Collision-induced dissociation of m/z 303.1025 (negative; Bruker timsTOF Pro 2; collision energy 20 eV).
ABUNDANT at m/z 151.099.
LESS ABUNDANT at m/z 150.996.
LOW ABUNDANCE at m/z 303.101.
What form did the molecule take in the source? [M-H]-
Elemental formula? C15H17ClN4O
Which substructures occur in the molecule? amide, benzene ring, pyrrolidine, aryl chloride
Tentative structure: Cc1nc(C2CCCN2C(=O)Cc2ccc(Cl)cc2)n[nH]1
